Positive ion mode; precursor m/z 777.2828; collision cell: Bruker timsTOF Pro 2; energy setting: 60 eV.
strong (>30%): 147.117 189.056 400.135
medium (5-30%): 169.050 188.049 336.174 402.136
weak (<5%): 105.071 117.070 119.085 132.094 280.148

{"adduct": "[2M+Na]+", "neutral_mass": "377.1461", "precursor_ion": "C40H48F2N2NaO6S2+", "fragments": "400.135 C20H24FNNaO3S+, 119.085 C9H11+", "formula": "C20H24FNO3S", "rdbe": "9", "groups": "amide, sulfone, benzene ring, aryl fluoride", "smiles": "CC(C(=O)Nc1ccccc1F)S(=O)(=O)Cc1ccc(C(C)(C)C)cc1"}
